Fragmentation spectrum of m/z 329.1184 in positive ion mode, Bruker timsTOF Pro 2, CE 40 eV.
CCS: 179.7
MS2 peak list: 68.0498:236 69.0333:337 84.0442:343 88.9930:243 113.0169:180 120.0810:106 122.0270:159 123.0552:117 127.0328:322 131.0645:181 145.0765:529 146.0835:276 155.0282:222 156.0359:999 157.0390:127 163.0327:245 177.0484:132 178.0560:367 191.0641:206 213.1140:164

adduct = [M+H]+
neutral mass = 328.1106
precursor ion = C15H17N6OS+
fragments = 155.0282 C6H7N2OS+; 127.0328 C5H7N2S+; 113.0169 C4H5N2S+
formula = C15H16N6OS
groups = thioether; benzene ring
smiles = Cc1ccc(C)c(-n2nnnc2SCc2nnc(C3CC3)o2)c1
name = 5-{[(5-cyclopropyl-1,3,4-oxadiazol-2-yl)methyl]sulfanyl}-1-(2,5-dimethylphenyl)-1H-1,2,3,4-tetrazole
